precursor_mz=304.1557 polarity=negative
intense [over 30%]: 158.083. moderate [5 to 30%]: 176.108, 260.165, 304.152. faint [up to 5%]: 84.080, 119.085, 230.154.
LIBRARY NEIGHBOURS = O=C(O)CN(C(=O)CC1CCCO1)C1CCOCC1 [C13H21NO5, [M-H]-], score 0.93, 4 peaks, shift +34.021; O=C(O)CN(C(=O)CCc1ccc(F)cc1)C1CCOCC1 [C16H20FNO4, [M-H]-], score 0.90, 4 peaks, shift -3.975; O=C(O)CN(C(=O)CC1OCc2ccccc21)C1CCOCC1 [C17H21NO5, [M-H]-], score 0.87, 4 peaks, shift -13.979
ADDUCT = [M-H]-
NEUTRAL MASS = 305.1627
FORMULA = C17H23NO4
FRAGMENTS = 260.165 C16H22NO2-, 230.154 C15H20NO-, 176.108 C11H14NO-, 158.083 C7H12NO3-, 119.085 C9H11-
NEUTRAL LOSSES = CO2 (carbon dioxide) to 260.165
NAME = 2-[2-(3-methylphenyl)-N-(oxan-4-yl)propanamido]acetic acid
SMILES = Cc1cccc(C(C)C(=O)N(CC(=O)O)C2CCOCC2)c1
INSTRUMENT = Bruker timsTOF Pro 2
COLLISION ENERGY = 20/40/60 eV combined
CCS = 180.9
